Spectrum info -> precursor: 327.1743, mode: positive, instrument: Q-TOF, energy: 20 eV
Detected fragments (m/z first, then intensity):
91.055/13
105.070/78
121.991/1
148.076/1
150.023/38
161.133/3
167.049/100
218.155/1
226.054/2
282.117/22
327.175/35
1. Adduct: [M+H]+
2. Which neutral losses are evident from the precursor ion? C2H7N (dimethylamine or ethylamine) to 282.117
3. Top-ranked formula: C16H26N2O3S
4. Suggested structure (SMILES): CN(C)S(=O)(=O)CC(=O)NC(Cc1ccccc1)C(C)(C)C
5. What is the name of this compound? N-(3,3-dimethyl-1-phenylbutan-2-yl)-2-(dimethylsulfamoyl)acetamide
